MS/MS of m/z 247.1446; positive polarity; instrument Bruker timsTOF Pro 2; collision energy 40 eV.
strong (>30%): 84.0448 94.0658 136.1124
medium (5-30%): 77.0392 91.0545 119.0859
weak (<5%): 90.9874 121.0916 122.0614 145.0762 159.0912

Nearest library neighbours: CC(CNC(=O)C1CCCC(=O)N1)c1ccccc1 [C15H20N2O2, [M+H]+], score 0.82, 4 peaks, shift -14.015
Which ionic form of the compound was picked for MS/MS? [M+H]+
State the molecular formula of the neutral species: C14H18N2O2
Assign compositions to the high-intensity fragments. 136.1124 C9H14N+; 119.0859 C9H11+; 94.0658 C6H8N+; 91.0545 C7H7+; 84.0448 C4H6NO+; 77.0392 C6H5+
Top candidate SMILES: CC(C)c1cccc(NC(=O)C2CCC(=O)N2)c1
